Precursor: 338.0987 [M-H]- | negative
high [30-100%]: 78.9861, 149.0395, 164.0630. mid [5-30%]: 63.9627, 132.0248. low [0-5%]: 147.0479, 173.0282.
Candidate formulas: C15H18FN3O3S (+2.0 ppm), C10H22ClN7S2 (-2.0 ppm), C12H14FN7O4 (-9.3 ppm); 76 CHNOPSFCl formulas within 10 ppm
Write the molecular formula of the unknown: C15H18FN3O3S
Which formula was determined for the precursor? C15H17FN3O3S-
Fragment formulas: 164.0630 C8H7FN3-; 78.9861 CH3O2S-; 63.9627 O2S-
Functional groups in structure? amide, sulfone, benzene ring, imidazole, aryl fluoride
Name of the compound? N-(5-fluoro-1-methyl-1H-1,3-benzodiazol-2-yl)-2-[1-(methanesulfonylmethyl)cyclopropyl]acetamide
What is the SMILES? Cn1c(NC(=O)CC2(CS(C)(=O)=O)CC2)nc2cc(F)ccc21
Instrument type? Bruker timsTOF Pro 2
Energy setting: 40 eV
CCS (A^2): 177.4
